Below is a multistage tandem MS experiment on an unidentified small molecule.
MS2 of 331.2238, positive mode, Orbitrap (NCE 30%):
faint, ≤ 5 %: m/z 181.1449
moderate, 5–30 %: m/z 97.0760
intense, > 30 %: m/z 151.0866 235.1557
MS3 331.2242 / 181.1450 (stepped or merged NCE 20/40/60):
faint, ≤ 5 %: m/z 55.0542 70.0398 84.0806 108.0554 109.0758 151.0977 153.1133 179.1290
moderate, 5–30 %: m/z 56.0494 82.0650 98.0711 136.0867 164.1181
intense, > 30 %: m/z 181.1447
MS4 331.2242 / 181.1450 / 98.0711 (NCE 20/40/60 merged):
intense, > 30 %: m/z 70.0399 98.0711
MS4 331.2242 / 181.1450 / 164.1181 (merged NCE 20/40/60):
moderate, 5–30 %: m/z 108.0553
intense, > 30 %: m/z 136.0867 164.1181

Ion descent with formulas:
C17H27N6O+, minus C8H10N2O gives C9H17N4+, minus C5H9N gives C4H8N3+
C17H27N6O+, minus C8H10N2O gives C9H17N4+, minus H3N gives C9H14N3+
adduct	[M+H]+
formula	C17H26N6O
smiles	CCn1cnnc1C1CCN(C(=O)CCn2nc(C)cc2C)CC1
name	3-(3,5-DIMETHYL-1H-PYRAZOL-1-YL)-1-[4-(4-ETHYL-4H-1,2,4-TRIAZOL-3-YL)PIPERIDIN-1-YL]PROPAN-1-ONE
